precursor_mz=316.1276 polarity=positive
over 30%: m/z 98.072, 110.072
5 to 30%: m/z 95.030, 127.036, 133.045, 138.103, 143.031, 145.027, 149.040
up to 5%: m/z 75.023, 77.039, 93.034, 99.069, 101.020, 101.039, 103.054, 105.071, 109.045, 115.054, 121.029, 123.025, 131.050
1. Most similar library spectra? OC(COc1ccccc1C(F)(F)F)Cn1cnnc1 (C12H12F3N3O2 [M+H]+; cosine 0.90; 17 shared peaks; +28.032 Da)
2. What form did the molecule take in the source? [M+H]+
3. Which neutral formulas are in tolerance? C11H18ClN7O2 (-2.3 ppm), C14H16F3N3O2 (+2.7 ppm), C10H23FN3O3PS (+6.8 ppm); 43 CHNOPSFCl formulas within 10 ppm
4. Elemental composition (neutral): C14H16F3N3O2
5. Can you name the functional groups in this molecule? alcohol; benzene ring; trifluoromethyl
6. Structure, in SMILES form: Cc1nc(C)n(CC(O)COc2ccccc2C(F)(F)F)n1
7. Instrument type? Bruker timsTOF Pro 2
8. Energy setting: 60 eV
9. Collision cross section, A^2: 164.2
